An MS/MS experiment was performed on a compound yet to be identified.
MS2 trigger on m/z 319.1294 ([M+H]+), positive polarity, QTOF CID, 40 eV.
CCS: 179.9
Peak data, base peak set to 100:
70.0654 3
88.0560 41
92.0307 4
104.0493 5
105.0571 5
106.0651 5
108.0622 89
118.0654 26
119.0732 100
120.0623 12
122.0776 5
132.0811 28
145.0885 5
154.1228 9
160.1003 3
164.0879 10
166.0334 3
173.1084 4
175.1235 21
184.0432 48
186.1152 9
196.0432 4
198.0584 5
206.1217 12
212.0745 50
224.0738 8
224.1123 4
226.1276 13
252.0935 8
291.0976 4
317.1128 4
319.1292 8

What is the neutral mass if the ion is [M+H]+? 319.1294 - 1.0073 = 318.1221 Da.
56 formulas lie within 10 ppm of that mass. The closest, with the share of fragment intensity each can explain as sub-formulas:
C7H20F2N8S2 +0.3 ppm, 72%
C12H14F4N6 +1.6 ppm, 93%
C14H20F2N2O2S +2.4 ppm, 98%
Note: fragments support C14H20F2N2O2S best. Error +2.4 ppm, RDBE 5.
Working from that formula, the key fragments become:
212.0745 C10H14NO2S+, loss of C4H7F2N
184.0432 C8H10NO2S+, loss of C6H11F2N
132.0811 C9H10N+, loss of C5H11F2NO2S
119.0732 C8H9N+, loss of C6H12F2NO2S
118.0654 C8H8N+, loss of C6H13F2NO2S
108.0622 C4H8F2N+, loss of C10H13NO2S
88.0560 C4H7FN+, loss of C10H14FNO2S
Compound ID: 1-(2,2-difluoroethyl)-4-[4-(ethanesulfonyl)phenyl]piperazine; molecular formula C14H20F2N2O2S; SMILES CCS(=O)(=O)c1ccc(N2CCN(CC(F)F)CC2)cc1
